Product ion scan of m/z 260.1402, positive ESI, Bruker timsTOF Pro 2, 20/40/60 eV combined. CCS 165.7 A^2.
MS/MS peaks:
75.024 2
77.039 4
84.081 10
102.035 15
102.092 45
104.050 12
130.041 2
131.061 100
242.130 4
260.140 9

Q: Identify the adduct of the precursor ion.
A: [M+H]+
Q: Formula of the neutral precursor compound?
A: C14H17N3O2
Q: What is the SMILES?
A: c1(C#N)ccc(NCC(=O)N2CCCC2CO)cc1
